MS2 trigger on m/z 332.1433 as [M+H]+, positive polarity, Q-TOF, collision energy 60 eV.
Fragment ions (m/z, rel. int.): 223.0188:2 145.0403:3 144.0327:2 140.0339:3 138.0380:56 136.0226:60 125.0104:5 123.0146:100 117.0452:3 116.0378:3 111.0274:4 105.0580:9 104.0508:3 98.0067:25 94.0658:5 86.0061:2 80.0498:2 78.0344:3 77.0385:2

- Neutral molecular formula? C17H21N3O2S
- So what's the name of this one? 3-[cyclopropyl(1,3-thiazol-2-yl)methyl]-1-[2-(3-methylphenoxy)ethyl]urea
- Best-matching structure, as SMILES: Cc1cccc(OCCNC(=O)NC(c2nccs2)C2CC2)c1
